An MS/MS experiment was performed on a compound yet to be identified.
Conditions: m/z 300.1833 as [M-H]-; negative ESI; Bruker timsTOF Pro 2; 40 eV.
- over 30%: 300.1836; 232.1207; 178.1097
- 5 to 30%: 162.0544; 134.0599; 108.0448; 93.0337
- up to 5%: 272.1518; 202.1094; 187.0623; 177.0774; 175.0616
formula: C16H23N5O
smiles: O=C(Nc1cnc(N2CCNCC2)nc1)C1CCC12CCC2
